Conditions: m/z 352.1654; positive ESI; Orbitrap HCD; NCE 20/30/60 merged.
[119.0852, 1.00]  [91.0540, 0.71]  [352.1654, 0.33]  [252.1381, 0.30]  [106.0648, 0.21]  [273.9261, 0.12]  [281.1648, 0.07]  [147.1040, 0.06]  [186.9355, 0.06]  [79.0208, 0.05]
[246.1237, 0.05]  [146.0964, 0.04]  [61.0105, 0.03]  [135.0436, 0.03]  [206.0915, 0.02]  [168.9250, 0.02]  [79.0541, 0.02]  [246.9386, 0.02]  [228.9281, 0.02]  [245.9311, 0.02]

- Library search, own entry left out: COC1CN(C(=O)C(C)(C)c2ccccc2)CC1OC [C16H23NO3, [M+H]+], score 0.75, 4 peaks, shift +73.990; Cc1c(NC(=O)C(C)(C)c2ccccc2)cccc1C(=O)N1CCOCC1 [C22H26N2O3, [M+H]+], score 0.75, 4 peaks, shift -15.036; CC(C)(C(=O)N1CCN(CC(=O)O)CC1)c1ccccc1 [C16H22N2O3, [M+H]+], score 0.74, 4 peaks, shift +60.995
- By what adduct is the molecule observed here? [M+H]+
- Monoisotopic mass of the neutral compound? 351.1583
- Formulas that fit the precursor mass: C20H21N3O3 (-0.5 ppm), C17H25ClF3NO (+1.3 ppm), C14H26ClF4NO2 (-2.0 ppm); 25 CHNOPSFCl formulas within 5 ppm
- Give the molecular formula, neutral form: C20H21N3O3
- Elemental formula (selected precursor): C20H22N3O3+
- MS2 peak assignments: 281.1648 C18H21N2O+, 252.1381 C17H18NO+, 119.0852 C9H11+, 106.0648 C7H8N+, 91.0540 C7H7+
- Characteristic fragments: 91.0540 = benzyl/tropylium
- Enter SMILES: CC(C)(C(=O)Nc1ccc(CC2NC(=O)NC2=O)cc1)c1ccccc1
